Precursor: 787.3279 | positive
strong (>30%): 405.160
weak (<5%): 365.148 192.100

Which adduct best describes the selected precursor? [2M+Na]+. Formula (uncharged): C19H24F2N2O4. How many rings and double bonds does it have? 8. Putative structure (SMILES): CC(C)(O)C1CN(C(=O)C2CCCN2C(=O)c2ccccc2OC(F)F)C1. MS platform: Bruker timsTOF Pro 2. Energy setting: 60 eV. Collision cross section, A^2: 253.9.
